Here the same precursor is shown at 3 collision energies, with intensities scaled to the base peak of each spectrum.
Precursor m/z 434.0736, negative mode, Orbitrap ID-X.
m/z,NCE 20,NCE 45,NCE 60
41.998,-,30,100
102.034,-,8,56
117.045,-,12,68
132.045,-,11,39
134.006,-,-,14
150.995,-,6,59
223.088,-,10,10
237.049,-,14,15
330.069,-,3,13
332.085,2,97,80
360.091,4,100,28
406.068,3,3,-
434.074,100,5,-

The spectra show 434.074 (C23H17ClN3O2S-) as the strongest signal at low energy, with 41.998 (CNO-) taking its place at high energy.
{"adduct": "[M-H]-", "formula": "C23H18ClN3O2S", "smiles": "O=C(NN=Cc1ccc(Cl)cc1)c1ccc(N2C(=O)CSC2c2ccccc2)cc1"}
